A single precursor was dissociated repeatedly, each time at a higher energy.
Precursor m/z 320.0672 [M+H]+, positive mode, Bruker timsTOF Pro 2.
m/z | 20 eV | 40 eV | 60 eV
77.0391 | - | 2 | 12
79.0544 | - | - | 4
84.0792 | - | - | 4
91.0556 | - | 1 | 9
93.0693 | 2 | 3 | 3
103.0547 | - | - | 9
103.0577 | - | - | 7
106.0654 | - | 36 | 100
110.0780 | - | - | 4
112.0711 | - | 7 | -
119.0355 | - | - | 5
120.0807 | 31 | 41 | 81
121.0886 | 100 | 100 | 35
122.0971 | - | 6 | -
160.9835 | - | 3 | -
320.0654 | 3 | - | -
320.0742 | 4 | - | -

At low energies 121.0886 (C8H11N+) dominates the spectrum; 106.0654 (C7H8N+) does so at high energies.
FORMULA	C12H12F3N3O2S
SMILES	O=S(=O)(Nc1cc(C)ccc1C)c1c[nH]nc1C(F)(F)F
NAME	N-(2,5-dimethylphenyl)-3-(trifluoromethyl)-1H-pyrazole-4-sulfonamide
